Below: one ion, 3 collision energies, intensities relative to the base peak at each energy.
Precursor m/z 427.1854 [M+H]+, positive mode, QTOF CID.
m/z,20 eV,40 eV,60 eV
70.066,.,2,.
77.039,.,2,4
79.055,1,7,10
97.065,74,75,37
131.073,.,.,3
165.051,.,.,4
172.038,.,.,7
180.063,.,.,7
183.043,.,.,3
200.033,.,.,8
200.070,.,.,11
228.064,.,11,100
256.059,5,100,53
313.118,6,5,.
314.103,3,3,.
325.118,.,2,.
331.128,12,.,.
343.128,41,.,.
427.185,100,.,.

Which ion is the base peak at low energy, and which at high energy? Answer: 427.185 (C21H26F3N2O4+) and 228.064 (C11H9F3NO+), respectively.
fragments	343.128 C16H18F3N2O3+; 331.128 C15H18F3N2O3+; 256.059 C12H9F3NO2+; 228.064 C11H9F3NO+; 200.070 C12H10NO2+; 97.065 C6H9O+
formula	C21H25F3N2O4
smiles	CC1CN(C(=O)c2cc(N3CCCC3=O)cc(C(F)(F)F)c2)CC2(CCCOC2)O1
